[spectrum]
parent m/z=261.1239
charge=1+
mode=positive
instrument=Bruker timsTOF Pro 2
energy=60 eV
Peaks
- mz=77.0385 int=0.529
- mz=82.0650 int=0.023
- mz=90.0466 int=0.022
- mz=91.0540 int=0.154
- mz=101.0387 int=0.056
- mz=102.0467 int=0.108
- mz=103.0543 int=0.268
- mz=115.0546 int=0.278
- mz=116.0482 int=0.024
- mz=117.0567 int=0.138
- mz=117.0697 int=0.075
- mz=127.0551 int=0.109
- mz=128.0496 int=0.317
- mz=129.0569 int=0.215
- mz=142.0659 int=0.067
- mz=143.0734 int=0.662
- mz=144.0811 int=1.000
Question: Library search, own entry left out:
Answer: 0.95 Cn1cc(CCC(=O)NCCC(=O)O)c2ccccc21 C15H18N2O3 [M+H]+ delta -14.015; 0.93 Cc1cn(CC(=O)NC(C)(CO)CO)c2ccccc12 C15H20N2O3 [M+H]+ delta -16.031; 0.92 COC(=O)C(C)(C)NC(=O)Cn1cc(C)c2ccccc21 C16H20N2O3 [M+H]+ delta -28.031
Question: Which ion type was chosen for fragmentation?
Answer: [M+H]+
Question: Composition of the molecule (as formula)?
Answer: C14H16N2O3
Question: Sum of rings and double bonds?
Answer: 8
Question: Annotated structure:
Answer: CC(NC(=O)Cc1cn(C)c2ccccc12)C(=O)O
Question: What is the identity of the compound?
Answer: 2-[2-(1-methyl-1H-indol-3-yl)acetamido]propanoic acid
